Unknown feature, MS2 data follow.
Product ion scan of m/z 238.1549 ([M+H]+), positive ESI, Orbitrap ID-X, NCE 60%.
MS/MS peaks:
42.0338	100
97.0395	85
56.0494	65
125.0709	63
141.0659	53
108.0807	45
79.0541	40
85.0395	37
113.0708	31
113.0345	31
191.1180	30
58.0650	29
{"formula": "C12H19N3O2", "smiles": "CCn1cc2c(n1)C(O)CC1(CCNCC1)O2"}
